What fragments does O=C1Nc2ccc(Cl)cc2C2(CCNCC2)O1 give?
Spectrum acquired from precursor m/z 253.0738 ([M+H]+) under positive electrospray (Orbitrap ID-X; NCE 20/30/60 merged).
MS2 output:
**high, > 30 %** 253.0739 [C12H14ClN2O2+],180.0575 [C10H11ClN+],145.0883 [C10H11N+]
**mid, 5–30 %** 130.0648 [C9H8N+],144.0805 [C10H10N+],209.0842 [C11H14ClN2+],224.0474 [C11H11ClNO2+],206.0367 [C11H9ClNO+]
**low, ≤ 5 %** 166.0418 [C9H9ClN+],192.0574 [C11H11ClN+],178.0418 [C10H9ClN+],143.0727 [C10H9N+],42.0337 [C2H4N+],131.0726 [C9H9N+],164.0260 [C9H7ClN+],171.0679 [C8H12ClN2+]
